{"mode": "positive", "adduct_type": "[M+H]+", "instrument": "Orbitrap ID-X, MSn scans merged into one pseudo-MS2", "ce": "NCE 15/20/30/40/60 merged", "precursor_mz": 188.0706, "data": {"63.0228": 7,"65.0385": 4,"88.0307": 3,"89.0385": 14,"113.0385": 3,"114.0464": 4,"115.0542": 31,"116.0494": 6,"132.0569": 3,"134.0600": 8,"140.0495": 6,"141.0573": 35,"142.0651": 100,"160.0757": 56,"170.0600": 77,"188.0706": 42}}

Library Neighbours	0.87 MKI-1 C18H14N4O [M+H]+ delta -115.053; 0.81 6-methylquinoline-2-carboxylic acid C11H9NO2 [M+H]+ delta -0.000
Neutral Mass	187.0633
Candidate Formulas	C11H9NO2 (0.0 ppm), C6H10ClN5 (+4.5 ppm), C6H12F3NS (-5.0 ppm)
Formula	C11H9NO2
Neutral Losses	H2O (water) to 170.0600, CO (carbon monoxide) to 160.0757, CH2O2 (formic acid (or H2O + CO)) to 142.0651
Smiles	O=C(O)Cc1cccc2cccnc12
Name	Quinolin-8-yl-acetic acid
